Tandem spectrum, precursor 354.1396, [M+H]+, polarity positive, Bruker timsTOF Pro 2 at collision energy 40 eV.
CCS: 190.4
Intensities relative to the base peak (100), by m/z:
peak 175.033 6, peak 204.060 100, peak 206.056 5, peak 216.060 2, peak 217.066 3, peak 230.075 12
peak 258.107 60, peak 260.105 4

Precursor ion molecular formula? C18H20N5OS+. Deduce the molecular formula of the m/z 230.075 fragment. C12H12N3S+. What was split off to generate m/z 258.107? C4H4N2O. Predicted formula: C18H19N5OS. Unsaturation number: 12. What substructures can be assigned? aniline nitrogen, piperidine, thiophene, pyrimidine. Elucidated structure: Cc1cc(N2CCC(Oc3cnccn3)CC2)nc(-c2cccs2)n1.
